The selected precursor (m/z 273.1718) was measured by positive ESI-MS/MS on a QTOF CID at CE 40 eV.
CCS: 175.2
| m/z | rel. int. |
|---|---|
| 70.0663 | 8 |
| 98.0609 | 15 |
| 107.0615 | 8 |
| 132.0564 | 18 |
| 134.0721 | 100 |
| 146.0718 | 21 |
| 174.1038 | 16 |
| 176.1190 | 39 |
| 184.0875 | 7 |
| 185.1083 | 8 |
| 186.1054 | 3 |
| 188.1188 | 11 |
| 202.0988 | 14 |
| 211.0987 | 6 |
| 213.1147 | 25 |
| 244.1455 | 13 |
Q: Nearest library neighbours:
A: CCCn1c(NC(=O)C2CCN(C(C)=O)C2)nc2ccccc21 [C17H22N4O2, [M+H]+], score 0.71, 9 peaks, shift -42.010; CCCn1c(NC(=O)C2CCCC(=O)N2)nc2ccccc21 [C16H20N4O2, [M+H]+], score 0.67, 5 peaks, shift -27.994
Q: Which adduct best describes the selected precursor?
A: [M+H]+
Q: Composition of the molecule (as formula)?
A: C15H20N4O
Q: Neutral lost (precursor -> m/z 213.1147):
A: C3H8O
Q: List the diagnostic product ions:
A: 70.0663 = pyrrolinium (proline/pyrrolidine immonium)
Q: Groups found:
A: amide, secondary amine, benzene ring, pyrrolidine, pyrazole
Q: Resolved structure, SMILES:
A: CC(C)n1cc2cc(NC(=O)C3CCNC3)ccc2n1
